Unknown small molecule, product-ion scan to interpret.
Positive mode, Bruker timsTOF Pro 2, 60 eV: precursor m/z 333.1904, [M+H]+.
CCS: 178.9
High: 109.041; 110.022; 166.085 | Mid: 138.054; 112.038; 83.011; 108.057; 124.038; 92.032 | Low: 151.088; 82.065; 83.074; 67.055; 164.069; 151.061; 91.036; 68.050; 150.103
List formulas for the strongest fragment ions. 166.085 C7H11F3N+, 110.022 C3H3F3N+, 109.041 C5H5N2O+. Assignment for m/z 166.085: C7H11F3N+. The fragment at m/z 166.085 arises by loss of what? C8H13N3O. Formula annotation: C15H23F3N4O. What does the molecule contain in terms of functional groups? amide; tertiary amine; piperidine; pyrazole; trifluoromethyl. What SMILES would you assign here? N(C(=O)c1cc(C)n(C(C)C)n1)C1CCCN(CC(F)(F)F)C1. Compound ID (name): 5-methyl-1-(propan-2-yl)-N-[1-(2,2,2-trifluoroethyl)piperidin-3-yl]-1H-pyrazole-3-carboxamide.
